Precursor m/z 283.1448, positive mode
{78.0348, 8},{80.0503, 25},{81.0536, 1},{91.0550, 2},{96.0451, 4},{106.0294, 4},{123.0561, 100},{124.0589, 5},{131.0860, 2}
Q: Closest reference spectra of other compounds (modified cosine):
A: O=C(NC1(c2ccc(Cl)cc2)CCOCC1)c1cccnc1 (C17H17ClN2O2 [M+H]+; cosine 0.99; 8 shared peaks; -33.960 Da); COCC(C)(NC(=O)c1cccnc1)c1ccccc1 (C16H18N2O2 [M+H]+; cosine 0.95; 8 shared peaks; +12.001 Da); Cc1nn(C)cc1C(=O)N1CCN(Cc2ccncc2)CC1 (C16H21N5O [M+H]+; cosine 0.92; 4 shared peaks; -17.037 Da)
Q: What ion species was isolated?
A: [M+H]+
Q: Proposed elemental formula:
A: C17H18N2O2
Q: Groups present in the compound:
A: amide; benzene ring; pyridine
Q: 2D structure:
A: O=C(NC1(c2ccccc2)CCOCC1)c1cccnc1
Q: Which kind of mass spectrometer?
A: Bruker timsTOF Pro 2
Q: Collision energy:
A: 40 eV
Q: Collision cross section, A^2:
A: 175.6
